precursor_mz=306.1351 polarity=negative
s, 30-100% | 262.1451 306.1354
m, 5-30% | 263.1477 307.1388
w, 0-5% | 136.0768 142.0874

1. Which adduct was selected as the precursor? [M-H]-
2. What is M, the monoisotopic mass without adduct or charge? 307.1420
3. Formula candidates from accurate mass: C16H21NO5 (+1.3 ppm), C9H19ClFN9 (-4.0 ppm), C11H22ClN5O3 (+4.1 ppm), C10H22N5O4P (+4.7 ppm), C16H22ClN3O (-9.0 ppm); 25 CHNOPSFCl formulas within 10 ppm
4. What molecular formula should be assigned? C16H21NO5
5. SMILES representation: COCc1cc(NC(=O)C2CCOC(C)C2)cc(C(=O)O)c1
6. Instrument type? Bruker timsTOF Pro 2
7. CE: 20 eV
8. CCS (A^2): 182.8
